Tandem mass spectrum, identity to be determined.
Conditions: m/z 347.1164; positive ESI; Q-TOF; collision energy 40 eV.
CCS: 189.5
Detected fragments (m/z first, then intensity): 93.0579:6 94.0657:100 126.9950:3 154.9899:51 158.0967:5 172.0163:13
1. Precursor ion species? [M+H]+
2. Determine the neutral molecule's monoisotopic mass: 346.1084
3. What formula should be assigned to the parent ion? C18H20ClN2O3+
4. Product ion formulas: 172.0163 C7H7ClNO2+, 158.0967 C11H12N+, 154.9899 C7H4ClO2+, 126.9950 C6H4ClO+, 94.0657 C6H8N+, 93.0579 C6H7N+
5. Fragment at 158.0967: C11H12N+
6. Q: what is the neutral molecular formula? C18H19ClN2O3
7. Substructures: amide; phenol; alcohol; benzene ring; pyridine; piperidine; aryl chloride
8. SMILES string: O=C(c1cc(O)ccc1Cl)N1CCC(O)(Cc2ccncc2)CC1
